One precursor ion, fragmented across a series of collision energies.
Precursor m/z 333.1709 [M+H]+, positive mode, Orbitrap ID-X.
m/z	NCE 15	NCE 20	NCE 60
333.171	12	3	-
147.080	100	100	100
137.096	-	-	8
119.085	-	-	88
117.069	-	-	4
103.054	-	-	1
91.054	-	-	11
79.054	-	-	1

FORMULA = C20H20N4O
SMILES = Cc1cc(C)c(C(=O)NCc2nccnc2-c2cccnc2)c(C)c1
